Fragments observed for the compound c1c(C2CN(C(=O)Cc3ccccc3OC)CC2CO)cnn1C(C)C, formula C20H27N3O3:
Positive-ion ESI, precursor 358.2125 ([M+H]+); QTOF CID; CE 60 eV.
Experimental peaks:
m/z 181.1335: 3, 139.0870: 15, 133.0765: 6, 121.0766: 17, 121.0653: 25, 107.0611: 7, 94.0654: 6, 93.0704: 7, 91.0546: 100, 81.0455: 9, 80.0504: 4, 77.0393: 4.
CCS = 192.3
